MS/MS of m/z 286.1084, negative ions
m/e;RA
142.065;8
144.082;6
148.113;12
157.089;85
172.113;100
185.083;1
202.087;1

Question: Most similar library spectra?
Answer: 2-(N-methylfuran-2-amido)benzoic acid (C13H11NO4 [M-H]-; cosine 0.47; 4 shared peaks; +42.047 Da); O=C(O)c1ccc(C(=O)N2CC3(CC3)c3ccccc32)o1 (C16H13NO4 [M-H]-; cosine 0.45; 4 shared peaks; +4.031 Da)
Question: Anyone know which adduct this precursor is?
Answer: [M-H]-
Question: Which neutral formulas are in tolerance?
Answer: C16H17NO4 (-0.3 ppm), C9H14FN7O3 (+5.1 ppm), C14H14FN5O (-8.9 ppm); 31 CHNOPSFCl formulas within 10 ppm
Question: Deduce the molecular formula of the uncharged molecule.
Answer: C16H17NO4
Question: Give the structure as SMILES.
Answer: CCc1ccc(CC)c(NC(=O)c2cc(C(=O)O)co2)c1
Question: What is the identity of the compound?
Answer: 5-[(2,5-diethylphenyl)carbamoyl]furan-3-carboxylic acid
Question: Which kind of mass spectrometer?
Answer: Bruker timsTOF Pro 2
Question: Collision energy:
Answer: 40 eV
Question: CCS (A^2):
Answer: 192.8
